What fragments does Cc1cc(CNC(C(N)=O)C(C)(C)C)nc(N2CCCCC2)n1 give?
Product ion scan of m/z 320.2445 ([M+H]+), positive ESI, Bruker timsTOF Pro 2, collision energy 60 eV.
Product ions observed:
{"mass_to_charge": [84.0808, 108.0684, 123.0795, 148.0875, 162.1034, 178.1345, 190.1345, 191.1423], "abundance": [0.465, 0.569, 0.610, 0.227, 1.000, 0.259, 0.321, 0.681], "label": ["C5H10N+", "C6H8N2+", "", "C8H10N3+", "C9H12N3+", "C10H16N3+", "C11H16N3+", ""]}
